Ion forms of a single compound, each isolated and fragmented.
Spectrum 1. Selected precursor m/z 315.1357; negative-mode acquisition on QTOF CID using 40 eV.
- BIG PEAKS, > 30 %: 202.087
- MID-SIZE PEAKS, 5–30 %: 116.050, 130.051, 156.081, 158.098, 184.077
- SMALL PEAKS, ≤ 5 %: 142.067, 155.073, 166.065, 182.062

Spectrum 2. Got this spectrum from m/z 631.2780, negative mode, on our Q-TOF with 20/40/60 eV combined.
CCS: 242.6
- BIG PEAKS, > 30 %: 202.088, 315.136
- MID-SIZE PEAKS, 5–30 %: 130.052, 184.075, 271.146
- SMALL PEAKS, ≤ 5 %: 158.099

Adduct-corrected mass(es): 316.1430 from 315.1357 as [M-H]-, 316.1426 from 631.2780 as [2M-H]-.
FORMULA: C17H20N2O4
FRAGMENTS: from the [M-H]- precursor, 184.077 C12H10NO-, 158.098 C11H12N-, 156.081 C11H10N-, 130.051 C5H8NO3-, 116.050 C8H6N-
SMILES: O=C(O)C1COCCN1C(=O)CCCc1c[nH]c2ccccc12
